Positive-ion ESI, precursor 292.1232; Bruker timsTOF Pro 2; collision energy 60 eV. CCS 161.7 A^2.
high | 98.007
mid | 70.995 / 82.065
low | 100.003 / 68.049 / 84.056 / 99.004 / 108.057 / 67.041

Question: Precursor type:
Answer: [M+H]+
Question: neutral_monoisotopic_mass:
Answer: 291.1154
Question: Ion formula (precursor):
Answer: C13H18N5OS+
Question: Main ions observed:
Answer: 98.007 C4H4NS+, 82.065 C5H8N+
Question: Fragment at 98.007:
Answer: C4H4NS+
Question: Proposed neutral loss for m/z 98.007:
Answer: C9H14N4O
Question: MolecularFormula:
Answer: C13H17N5OS
Question: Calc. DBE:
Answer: 8
Question: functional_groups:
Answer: amide; tertiary amine; pyrrolidine; pyrazole; thiazole
Question: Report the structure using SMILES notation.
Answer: c1ncsc1CN1CCC(n2ccc(NC(C)=O)n2)C1
